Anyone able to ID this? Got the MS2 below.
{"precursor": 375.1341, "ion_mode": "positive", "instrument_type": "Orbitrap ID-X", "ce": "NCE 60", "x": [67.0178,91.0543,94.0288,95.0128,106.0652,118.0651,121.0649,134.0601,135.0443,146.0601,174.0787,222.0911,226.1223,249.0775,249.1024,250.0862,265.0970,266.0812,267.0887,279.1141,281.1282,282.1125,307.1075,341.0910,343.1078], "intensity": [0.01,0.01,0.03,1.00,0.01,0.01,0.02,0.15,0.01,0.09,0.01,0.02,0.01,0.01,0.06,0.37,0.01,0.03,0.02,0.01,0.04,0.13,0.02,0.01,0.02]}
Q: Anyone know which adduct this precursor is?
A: [M+H]+
Q: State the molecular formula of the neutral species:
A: C22H18N2O4
Q: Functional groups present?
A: amide, methoxy, benzene ring, pyridine, furan
Q: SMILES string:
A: COc1ccccc1-c1c(NC(=O)c2ccco2)n(C)c2ccccc2c1=O
